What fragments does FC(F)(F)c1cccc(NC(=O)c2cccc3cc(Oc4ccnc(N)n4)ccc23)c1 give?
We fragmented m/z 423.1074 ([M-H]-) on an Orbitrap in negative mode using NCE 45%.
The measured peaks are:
92.0248 100 C4H2N3-
110.0355 53 C4H4N3O-
143.0499 24 C10H7O-
186.0163 18
236.0816 26
330.0729 66
